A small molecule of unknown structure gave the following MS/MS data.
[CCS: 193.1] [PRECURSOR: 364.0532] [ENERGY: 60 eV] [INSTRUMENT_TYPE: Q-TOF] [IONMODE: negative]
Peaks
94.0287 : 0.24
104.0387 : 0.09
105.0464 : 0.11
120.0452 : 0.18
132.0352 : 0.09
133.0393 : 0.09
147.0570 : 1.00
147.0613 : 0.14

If [M-H]- is correct, the neutral compound is 364.0532 + 1.0073 = 365.0605 Da.
formula_candidates=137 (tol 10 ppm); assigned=C16H16ClN3O3S; error=+1.1 ppm; rdbe=10
Fragment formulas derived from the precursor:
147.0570 C8H7N2O-, loss of C8H8ClNO2S
133.0393 C7H5N2O-, loss of C9H10ClNO2S
120.0452 C7H6NO-, loss of C9H9ClN2O2S
105.0464 C6H5N2-, loss of C10H10ClNO3S
104.0387 C6H4N2-, loss of C10H11ClNO3S
Fragment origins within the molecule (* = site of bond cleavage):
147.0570 *Nc1ccc(NC(C)=O)c(*)c1
The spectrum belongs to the C16H16ClN3O3S compound CC(=O)Nc1ccc(NC(=O)C(=O)NC(C)c2cccs2)cc1Cl.
